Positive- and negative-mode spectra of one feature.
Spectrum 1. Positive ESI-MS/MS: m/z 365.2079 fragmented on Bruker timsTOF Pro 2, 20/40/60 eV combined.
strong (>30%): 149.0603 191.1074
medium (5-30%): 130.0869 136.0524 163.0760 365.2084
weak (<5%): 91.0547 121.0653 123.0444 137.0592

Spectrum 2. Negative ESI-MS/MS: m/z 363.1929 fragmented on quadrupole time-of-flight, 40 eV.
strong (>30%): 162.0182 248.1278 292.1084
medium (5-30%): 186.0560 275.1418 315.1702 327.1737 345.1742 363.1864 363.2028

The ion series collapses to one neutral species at 364.2006 from 365.2079 as [M+H]+; 364.2002 from 363.1929 as [M-H]-.
FORMULA	C19H28N2O5
FRAGMENTS	from the [M+H]+ precursor, 191.1074 C12H15O2+, 163.0760 C10H11O2+, 149.0603 C9H9O2+, 136.0524 C8H8O2+, 130.0869 C6H12NO2+
SMILES	CC(C)C(NC(=O)CN1CC(O)CC1CO)c1ccc2c(c1)OCCO2
